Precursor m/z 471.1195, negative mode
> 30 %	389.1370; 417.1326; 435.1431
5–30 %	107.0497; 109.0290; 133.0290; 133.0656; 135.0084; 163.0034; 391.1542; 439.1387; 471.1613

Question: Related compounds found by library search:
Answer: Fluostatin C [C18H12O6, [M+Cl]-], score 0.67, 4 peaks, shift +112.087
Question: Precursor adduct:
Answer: [M+Cl]-
Question: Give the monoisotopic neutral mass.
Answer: 436.1522
Question: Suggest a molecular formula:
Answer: C25H24O7
Question: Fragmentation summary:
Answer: 435.1431 C25H23O7-; 417.1326 C25H21O6-; 391.1542 C24H23O5-; 389.1370 C24H21O5-; 163.0034 C8H3O4-; 135.0084 C7H3O3-; 133.0290 C8H5O2-; 109.0290 C6H5O2-
Question: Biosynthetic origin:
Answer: Shikimates and Phenylpropanoids; Isoflavonoids; Coumaronochromones
Question: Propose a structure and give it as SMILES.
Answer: CC(C)=CCc1c2c(c(O)c3c1OC1Oc4cc(O)ccc4C1(O)C3=O)C=CC(C)(C)O2
Question: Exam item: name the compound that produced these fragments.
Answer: Erysenegalensein J
Question: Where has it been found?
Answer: Erythrina senegalensis
Question: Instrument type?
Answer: Orbitrap ID-X
Question: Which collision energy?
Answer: stepped or merged NCE 20/30/60
